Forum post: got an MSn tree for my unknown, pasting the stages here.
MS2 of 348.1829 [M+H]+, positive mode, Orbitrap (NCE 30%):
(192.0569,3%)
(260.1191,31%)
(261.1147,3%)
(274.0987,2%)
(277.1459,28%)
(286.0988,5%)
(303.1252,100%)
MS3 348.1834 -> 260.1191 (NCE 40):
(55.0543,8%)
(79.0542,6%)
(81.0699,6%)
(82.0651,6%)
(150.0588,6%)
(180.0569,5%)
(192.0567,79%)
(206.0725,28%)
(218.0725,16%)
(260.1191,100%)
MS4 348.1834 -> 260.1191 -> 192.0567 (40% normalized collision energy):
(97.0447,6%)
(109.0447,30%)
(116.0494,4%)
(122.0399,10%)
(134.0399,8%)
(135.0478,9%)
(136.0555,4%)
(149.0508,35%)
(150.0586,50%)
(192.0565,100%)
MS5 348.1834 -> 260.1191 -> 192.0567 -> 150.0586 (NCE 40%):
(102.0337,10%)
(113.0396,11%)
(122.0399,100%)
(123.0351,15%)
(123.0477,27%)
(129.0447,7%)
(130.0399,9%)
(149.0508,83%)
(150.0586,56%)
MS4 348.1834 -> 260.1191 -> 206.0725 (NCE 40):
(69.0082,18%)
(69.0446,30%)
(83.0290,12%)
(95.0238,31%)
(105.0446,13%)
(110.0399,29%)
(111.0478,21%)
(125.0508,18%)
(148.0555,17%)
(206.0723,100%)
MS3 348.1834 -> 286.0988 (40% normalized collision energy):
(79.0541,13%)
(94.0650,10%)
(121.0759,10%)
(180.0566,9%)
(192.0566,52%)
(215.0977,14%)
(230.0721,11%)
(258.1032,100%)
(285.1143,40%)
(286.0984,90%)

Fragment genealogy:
C17H23FN5O2+ -(C3H8N2O)-> C14H15FN3O+ -(C5H8)-> C9H7FN3O+ -(CNO)-> C8H7FN2+
C17H23FN5O2+ -(C3H8N2O)-> C14H15FN3O+ -(C4H6)-> C10H9FN3O+
C17H23FN5O2+ -(C2H10N2)-> C15H13FN3O2+
Question: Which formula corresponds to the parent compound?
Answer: C17H22FN5O2
Question: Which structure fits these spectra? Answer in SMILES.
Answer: CCNC(=O)N1CCC(Cc2n[nH]c(=O)n2-c2ccccc2F)CC1
